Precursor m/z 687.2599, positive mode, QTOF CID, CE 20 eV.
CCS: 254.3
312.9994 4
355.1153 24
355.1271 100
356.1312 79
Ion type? [2M+Na]+. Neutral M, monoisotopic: 332.1348. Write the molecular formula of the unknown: C15H19F3N2O3.
